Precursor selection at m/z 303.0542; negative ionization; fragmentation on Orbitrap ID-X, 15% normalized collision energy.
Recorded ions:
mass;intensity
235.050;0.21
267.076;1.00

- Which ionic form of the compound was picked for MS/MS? [M+Cl]-
- Possible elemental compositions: C15H12N2O3 (0.0 ppm), C8H18ClN4O2P (-3.0 ppm), C10H15F3N2OS (-3.4 ppm), C12H13FN2O4 (-4.2 ppm), C10H21ClN2S2 (+5.0 ppm); 16 CHNOPSFCl formulas within 5 ppm
- What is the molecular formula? C15H12N2O3
- Formula, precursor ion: C15H12ClN2O3-
- Annotated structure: O=c1[nH]c(C(=O)OC)c(-c2ccc[nH]2)c2ccccc12
- Common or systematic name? methyl 1-oxo-4-(1H-pyrrol-2-yl)-2H-isoquinoline-3-carboxylate
